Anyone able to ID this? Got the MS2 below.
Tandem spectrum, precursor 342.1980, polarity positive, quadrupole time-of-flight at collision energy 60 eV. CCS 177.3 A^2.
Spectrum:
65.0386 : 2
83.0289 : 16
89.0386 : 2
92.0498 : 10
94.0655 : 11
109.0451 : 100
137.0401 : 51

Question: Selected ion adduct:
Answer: [M+H]+
Question: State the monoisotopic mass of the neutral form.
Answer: 341.1903
Question: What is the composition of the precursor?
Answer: C20H25FN3O+
Question: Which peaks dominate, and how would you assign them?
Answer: 137.0401 C8H6FO+; 109.0451 C7H6F+; 94.0655 C6H8N+
Question: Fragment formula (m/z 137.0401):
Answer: C8H6FO+
Question: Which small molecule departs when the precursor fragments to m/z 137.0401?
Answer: C12H19N3
Question: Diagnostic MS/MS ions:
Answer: 109.0451 = fluorobenzyl
Question: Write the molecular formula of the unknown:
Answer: C20H24FN3O
Question: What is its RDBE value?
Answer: 10
Question: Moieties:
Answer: amide, tertiary amine, benzene ring, pyridine, pyrrolidine, aryl fluoride
Question: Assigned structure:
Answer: Cc1cc(F)ccc1C(=O)N1CCC(CN(C)Cc2cccnc2)C1
